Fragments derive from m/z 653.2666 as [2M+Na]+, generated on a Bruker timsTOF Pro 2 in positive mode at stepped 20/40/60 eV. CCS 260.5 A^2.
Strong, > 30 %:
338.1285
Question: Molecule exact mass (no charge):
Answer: 315.1383
Question: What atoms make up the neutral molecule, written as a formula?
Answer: C17H18FN3O2
